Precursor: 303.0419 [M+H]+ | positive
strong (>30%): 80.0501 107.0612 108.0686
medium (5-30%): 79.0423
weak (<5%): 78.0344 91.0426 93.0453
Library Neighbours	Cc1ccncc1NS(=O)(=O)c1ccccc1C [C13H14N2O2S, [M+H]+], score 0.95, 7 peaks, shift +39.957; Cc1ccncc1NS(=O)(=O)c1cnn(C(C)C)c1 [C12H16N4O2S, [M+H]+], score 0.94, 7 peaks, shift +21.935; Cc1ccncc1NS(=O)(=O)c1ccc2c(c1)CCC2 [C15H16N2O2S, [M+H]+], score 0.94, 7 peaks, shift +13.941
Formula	C12H9F3N2O2S
Smiles	Cc1ccncc1NS(=O)(=O)c1cc(F)c(F)c(F)c1
Instrument	Bruker timsTOF Pro 2
Collision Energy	60 eV
Ccs	162.8
